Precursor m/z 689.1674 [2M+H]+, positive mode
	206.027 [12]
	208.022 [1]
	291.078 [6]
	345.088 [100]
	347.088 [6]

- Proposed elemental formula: C15H15F3N2O2S
- Resolved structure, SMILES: C=CCN(CC(F)(F)F)C(=O)c1ccc2c(c1)NC(=O)CCS2
- State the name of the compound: 4-oxo-N-(prop-2-en-1-yl)-N-(2,2,2-trifluoroethyl)-2,3,4,5-tetrahydro-1,5-benzothiazepine-7-carboxamide
- MS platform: Bruker timsTOF Pro 2
- Energy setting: 40 eV
- CCS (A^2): 244.8
